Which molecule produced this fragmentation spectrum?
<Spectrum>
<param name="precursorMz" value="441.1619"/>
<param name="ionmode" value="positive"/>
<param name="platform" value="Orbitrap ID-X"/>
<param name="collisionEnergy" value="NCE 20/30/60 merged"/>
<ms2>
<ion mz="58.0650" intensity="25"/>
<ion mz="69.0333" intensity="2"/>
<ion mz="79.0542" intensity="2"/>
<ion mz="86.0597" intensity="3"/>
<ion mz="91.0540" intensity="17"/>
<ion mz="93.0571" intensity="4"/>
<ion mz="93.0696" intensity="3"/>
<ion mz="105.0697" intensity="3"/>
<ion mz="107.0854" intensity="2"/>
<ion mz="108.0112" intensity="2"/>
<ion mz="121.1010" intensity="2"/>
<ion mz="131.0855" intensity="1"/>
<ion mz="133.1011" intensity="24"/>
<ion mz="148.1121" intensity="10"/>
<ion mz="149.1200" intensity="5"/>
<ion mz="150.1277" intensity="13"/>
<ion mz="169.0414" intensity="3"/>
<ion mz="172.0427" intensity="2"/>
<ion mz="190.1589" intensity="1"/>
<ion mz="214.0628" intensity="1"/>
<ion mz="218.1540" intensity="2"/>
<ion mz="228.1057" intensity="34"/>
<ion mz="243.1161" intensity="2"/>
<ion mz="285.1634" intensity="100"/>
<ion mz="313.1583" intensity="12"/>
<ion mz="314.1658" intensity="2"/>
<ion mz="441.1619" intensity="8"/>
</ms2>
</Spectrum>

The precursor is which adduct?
[M+H]+
What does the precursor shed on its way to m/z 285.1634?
C7H5ClO2
Best-fit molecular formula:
C21H29ClN2O4S
Double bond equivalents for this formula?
8
Does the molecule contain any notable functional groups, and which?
amide, sulfonamide, benzene ring, aryl chloride
2D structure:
C1C2CC3CC(CC1(NS(C)(=O)=O)C3)C2NC(=O)C(C)(C)Oc1ccc(Cl)cc1
